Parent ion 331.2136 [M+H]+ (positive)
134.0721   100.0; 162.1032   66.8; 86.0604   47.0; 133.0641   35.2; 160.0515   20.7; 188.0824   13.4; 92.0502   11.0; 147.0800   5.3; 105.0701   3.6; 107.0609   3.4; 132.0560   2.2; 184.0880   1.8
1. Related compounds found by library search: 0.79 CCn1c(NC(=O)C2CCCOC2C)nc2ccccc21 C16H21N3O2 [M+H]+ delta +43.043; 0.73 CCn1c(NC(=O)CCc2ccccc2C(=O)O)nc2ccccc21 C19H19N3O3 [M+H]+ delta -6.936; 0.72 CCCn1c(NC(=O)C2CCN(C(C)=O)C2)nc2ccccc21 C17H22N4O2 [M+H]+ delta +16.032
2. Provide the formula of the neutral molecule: C18H26N4O2
3. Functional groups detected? amide, benzene ring, imidazole
4. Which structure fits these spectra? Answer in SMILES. CCn1c(NC(=O)CCCNC(=O)C(C)(C)C)nc2ccccc21
5. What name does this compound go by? 4-(2,2-dimethylpropanamido)-N-(1-ethyl-1H-1,3-benzodiazol-2-yl)butanamide
6. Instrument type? Bruker timsTOF Pro 2
7. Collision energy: 60 eV
8. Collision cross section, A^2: 181.6
